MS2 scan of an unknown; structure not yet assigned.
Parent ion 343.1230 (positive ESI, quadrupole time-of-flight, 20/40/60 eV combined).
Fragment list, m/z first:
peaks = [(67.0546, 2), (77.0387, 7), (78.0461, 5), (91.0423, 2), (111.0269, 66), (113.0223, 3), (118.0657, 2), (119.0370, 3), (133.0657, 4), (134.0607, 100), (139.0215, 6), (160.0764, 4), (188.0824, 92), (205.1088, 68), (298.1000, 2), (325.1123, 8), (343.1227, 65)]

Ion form [M+H]+; neutral M computed as 343.1230 - 1.0073 = 342.1157.
formula_candidates=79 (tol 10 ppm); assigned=C17H18N4O2S; error=+2.0 ppm; rdbe=11
Fragment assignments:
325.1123 C17H17N4OS+, loss of water (H2O)
205.1088 C10H13N4O+, loss of C7H6OS
188.0824 C10H10N3O+, loss of C7H9NOS
139.0215 C7H7OS+, loss of C10H12N4O
111.0269 C6H7S+, loss of C11H12N4O2
78.0461 C6H6+, loss of C11H13N4O2S
77.0387 C6H5+, loss of C11H14N4O2S; phenyl
Fragment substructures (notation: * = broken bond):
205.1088 *NCc1n[nH]c(-c2ccc(OC)cc2)n1
188.0824 *Cc1n[nH]c(-c2ccc(OC)cc2)n1
139.0215 *C(=O)Cc1ccc(C)s1
111.0269 *Cc1ccc(C)s1
So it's C(NC(=O)Cc1ccc(C)s1)c1n[nH]c(-c2ccc(OC)cc2)n1, which fits C17H18N4O2S.
